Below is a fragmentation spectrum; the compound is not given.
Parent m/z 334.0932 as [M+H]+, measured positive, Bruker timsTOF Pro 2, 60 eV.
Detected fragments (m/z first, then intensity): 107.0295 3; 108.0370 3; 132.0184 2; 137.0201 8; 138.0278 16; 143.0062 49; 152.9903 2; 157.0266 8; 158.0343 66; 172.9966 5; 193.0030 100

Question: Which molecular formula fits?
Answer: C14H15ClF3N3O
Question: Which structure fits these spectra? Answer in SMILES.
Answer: O=C1NCC2CN(Cc3ccc(Cl)c(C(F)(F)F)c3)CCN12
